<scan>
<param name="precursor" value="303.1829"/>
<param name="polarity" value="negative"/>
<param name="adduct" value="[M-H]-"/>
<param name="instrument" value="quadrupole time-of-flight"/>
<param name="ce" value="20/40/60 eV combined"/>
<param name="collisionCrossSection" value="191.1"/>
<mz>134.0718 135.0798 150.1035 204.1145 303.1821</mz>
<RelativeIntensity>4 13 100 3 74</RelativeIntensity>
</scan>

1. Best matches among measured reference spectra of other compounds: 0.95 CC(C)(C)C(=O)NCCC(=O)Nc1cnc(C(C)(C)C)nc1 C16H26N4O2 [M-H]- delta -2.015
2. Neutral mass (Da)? 304.1899
3. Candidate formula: C16H24N4O2
4. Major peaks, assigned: 204.1145 C11H14N3O-, 150.1035 C8H12N3-, 134.0718 C7H8N3-
5. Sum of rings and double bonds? 7
6. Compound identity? N-(2-tert-butylpyrimidin-5-yl)-3-[(2-methylcyclopropyl)formamido]propanamide
7. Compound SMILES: CC1CC1C(=O)NCCC(=O)Nc1cnc(C(C)(C)C)nc1
